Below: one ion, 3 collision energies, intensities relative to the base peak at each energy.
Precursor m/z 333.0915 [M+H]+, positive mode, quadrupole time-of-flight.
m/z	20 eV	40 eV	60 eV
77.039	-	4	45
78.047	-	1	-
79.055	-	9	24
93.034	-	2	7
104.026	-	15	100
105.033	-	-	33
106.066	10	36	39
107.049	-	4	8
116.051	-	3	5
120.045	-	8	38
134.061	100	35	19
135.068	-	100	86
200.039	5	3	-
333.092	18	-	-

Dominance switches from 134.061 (C8H8NO+) to 104.026 (C7H4O+) across the collision energy range.
Q: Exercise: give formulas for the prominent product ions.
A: 135.068 C8H9NO+; 134.061 C8H8NO+; 120.045 C7H6NO+; 106.066 C7H8N+; 105.033 C7H5O+; 104.026 C7H4O+; 79.055 C6H7+; 77.039 C6H5+
Q: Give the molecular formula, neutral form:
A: C16H16N2O4S
Q: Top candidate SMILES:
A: CNC(=O)c1ccc(S(=O)(=O)N2CCOc3ccccc32)cc1
